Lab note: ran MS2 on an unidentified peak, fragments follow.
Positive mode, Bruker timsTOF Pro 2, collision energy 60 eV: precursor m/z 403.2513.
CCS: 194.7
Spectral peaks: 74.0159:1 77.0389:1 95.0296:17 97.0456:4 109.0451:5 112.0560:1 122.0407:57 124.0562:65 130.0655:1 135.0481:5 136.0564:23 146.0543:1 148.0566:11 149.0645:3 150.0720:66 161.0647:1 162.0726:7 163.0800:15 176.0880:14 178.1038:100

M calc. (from [M+H]+): 403.2513 - 1.0073 = 402.2440 Da
Exam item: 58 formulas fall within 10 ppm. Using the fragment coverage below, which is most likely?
C15H31FN10S +0.6 ppm, 100%
C22H31FN4O2 +2.3 ppm, 100%
C15H28F2N10O +6.1 ppm, 100%
C17H29F3N8 -6.7 ppm, 100%
C22H31FN4O2 and C17H29F3N8 tie on the fragments. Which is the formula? C22H31FN4O2 (+2.3 ppm, RDBE 9).
Fragment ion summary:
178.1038 C11H13FN+, loss of C11H19N3O2
163.0800 C10H10FN+, loss of C12H22N3O2
150.0720 C9H9FN+, loss of C13H23N3O2
136.0564 C8H7FN+, loss of C14H25N3O2
124.0562 C7H7FN+, loss of C15H25N3O2
122.0407 C7H5FN+, loss of C15H27N3O2
95.0296 C6H4F+, loss of C16H28N4O2
With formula C22H31FN4O2, the structure that explains the spectrum is CN(C(=O)CCCc1nc(C(C)(C)C)no1)C1CCN(c2cccc(F)c2)CC1.
